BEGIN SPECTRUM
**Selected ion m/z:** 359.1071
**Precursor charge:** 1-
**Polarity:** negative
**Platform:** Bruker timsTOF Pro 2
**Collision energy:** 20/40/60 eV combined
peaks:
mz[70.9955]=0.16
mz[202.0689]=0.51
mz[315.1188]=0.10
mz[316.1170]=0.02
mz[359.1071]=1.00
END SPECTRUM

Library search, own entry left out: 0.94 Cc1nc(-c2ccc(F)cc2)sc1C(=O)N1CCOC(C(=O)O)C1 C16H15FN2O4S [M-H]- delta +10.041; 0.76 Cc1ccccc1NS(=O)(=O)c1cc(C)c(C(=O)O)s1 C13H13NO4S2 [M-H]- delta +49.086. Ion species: [M-H]-. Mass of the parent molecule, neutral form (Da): 360.1144. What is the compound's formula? C18H20N2O4S. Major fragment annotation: 315.1188 C17H19N2O2S-; 202.0689 C12H12NS-. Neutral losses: CO2 (carbon dioxide) to 315.1188. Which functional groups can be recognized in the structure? carboxylic acid; amide; benzene ring; morpholine; thiazole. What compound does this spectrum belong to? 4-[2-(4-ethylphenyl)-4-methyl-1,3-thiazole-5-carbonyl]morpholine-2-carboxylic acid. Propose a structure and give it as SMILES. c1(-c2nc(C)c(C(=O)N3CCOC(C(=O)O)C3)s2)ccc(CC)cc1.
